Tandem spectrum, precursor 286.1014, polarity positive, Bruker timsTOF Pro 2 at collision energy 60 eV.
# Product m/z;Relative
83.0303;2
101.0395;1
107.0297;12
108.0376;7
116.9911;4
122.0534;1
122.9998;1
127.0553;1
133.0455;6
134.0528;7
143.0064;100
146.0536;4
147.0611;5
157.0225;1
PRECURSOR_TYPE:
[M+H]+
What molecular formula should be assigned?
C14H17ClFNO2
Best-matching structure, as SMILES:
O=C(O)CCN1CCCC1Cc1c(F)cccc1Cl
